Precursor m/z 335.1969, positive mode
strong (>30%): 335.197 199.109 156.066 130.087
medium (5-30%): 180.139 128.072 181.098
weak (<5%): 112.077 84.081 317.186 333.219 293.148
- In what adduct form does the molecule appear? [M+H]+
- Calculate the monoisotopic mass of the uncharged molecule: 334.1893
- Formula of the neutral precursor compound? C18H26N2O4
- Fragment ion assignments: 199.109 C9H15N2O3+, 181.098 C9H13N2O2+, 180.139 C11H18NO+, 156.066 C7H10NO3+, 130.087 C6H12NO2+, 128.072 C6H10NO2+, 112.077 C6H10NO+, 84.081 C5H10N+
- What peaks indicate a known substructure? 84.081 = tetrahydropyridinium (piperidine type)
- Canonical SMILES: CC(C)c1ccccc1OCCNC(=O)N1CCCC(C(=O)O)C1
- MS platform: Bruker timsTOF Pro 2
- Which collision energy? 20 eV
- CCS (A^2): 179.9
